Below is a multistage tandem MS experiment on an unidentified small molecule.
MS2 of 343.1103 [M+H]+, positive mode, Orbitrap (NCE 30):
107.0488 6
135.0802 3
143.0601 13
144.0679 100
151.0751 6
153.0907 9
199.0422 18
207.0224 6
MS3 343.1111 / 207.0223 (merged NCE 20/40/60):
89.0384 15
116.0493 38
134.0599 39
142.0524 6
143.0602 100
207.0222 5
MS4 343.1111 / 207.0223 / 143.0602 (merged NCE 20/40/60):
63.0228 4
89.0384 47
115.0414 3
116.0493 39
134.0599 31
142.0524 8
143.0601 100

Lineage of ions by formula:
C18H19N2O3S+, minus C9H12O gives C9H7N2O2S+, minus O2S gives C9H7N2+
Which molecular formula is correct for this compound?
C18H18N2O3S
Q: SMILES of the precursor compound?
CCOc1cc(C)ccc1S(=O)(=O)Nc1cccc2cccnc12
